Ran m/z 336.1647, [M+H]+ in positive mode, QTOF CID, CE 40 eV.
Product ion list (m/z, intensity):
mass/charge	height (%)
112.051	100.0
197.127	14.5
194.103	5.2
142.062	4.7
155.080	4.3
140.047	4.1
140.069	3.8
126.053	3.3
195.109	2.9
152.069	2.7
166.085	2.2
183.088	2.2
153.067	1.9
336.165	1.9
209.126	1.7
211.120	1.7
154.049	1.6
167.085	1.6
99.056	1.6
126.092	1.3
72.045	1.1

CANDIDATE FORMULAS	C13H20F3N5O2 (+1.5 ppm), C13H26ClN5OS (+8.2 ppm), C15H23F2NO5 (+8.9 ppm); 34 CHNOPSFCl formulas within 10 ppm
FORMULA	C13H20F3N5O2
FRAGMENTS	197.127 C8H16F3N2+, 194.103 C8H12N5O+, 155.080 C5H10F3N2+, 142.062 C5H8N3O2+, 140.069 C5H9F3N+, 140.047 C5H6N3O2+, 126.053 C4H7F3N+
GROUPS	amide, tertiary amine, trifluoromethyl
SMILES	CC1CN(CC(F)(F)F)CCN(C(=O)Cn2ncn(C)c2=O)C1
